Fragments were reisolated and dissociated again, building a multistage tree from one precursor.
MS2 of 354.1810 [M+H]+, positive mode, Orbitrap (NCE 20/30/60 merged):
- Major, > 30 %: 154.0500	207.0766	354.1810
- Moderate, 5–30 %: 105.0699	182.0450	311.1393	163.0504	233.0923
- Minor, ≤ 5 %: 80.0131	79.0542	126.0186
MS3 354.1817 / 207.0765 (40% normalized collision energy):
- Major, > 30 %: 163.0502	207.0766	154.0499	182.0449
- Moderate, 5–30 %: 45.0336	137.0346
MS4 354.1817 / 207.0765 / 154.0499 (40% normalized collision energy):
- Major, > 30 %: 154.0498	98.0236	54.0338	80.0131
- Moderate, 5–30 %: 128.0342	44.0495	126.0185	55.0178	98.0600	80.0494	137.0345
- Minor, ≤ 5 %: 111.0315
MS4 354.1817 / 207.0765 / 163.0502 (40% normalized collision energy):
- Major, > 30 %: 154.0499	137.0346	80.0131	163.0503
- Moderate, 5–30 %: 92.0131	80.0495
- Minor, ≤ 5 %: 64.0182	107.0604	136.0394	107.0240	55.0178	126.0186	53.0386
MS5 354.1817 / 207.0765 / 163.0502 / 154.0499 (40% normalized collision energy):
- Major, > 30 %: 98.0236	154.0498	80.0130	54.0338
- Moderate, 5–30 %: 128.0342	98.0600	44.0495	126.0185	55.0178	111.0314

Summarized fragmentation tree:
C20H24N3O3+, minus C10H13N gives C10H11N2O3+, minus C3H3N gives C7H8NO3+
C20H24N3O3+, minus C10H13N gives C10H11N2O3+, minus C2H4O gives C8H7N2O2+
1. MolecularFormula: C20H23N3O3
2. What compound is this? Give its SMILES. c1cc(C(=O)N2CCN(CCc3ccccc3)CC2)nc2c1OCCO2
